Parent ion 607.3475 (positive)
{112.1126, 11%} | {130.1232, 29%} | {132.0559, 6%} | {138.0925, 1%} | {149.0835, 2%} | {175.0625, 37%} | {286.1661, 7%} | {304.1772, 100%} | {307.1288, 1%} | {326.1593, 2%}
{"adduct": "[2M+H]+", "formula": "C15H21N5O2", "precursor_ion": "C30H43N10O4+", "smiles": "CC(C)(O)C1CCCN1C(=O)NCc1nnc2ccccn12", "instrument": "Bruker timsTOF Pro 2", "collision_energy": "stepped 20/40/60 eV", "ccs": "230.7"}
